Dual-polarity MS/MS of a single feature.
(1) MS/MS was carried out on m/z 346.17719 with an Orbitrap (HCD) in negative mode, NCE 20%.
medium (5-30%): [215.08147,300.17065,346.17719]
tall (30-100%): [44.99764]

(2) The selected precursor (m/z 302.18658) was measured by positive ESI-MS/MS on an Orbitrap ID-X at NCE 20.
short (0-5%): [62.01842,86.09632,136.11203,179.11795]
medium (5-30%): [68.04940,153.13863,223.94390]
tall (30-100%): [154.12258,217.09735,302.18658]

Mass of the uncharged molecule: 301.1790 from 346.17719 as [M+HCOO]-, 301.1793 from 302.18658 as [M+H]+.
Q: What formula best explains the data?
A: C17H23N3O2
Q: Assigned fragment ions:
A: from the [M+HCOO]- precursor, 300.17065 C17H22N3O2-, 215.08147 C12H11N2O2-
Q: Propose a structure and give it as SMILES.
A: COc1ccc(NC(=O)NCC#CCN2CCCCC2)cc1
